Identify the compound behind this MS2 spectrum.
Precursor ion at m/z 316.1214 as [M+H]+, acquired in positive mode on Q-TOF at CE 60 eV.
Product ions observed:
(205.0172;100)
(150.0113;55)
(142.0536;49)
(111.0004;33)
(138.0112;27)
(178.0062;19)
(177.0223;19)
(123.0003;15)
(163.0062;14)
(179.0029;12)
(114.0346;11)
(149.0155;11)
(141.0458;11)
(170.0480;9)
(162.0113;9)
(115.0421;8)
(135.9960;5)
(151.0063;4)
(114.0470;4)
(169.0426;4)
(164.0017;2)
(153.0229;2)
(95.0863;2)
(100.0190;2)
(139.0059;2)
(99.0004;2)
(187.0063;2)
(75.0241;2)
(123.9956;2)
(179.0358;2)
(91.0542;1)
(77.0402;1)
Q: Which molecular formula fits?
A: C17H18ClN3O
Q: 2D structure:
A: O=C(c1cnn(-c2ccc(Cl)cc2)c1)N1CCC2(CCC2)C1
